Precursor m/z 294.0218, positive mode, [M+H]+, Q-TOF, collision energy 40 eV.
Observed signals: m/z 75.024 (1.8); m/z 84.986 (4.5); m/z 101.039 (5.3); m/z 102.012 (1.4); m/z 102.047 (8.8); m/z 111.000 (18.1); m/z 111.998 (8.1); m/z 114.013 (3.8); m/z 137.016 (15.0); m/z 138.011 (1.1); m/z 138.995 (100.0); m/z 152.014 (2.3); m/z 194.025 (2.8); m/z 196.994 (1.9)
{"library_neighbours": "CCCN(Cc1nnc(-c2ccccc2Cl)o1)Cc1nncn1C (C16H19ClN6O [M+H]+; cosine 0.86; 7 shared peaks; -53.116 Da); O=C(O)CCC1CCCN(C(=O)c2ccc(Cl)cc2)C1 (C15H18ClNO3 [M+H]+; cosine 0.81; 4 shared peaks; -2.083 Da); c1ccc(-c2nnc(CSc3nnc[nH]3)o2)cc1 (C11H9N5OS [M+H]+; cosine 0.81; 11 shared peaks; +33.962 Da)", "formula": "C11H8ClN5OS", "fragments": "114.013 C3H4N3S+, 111.000 C6H4Cl+, 84.986 C2HN2S+", "smiles": "Clc1ccc(-c2nnc(CSc3nnc[nH]3)o2)cc1"}
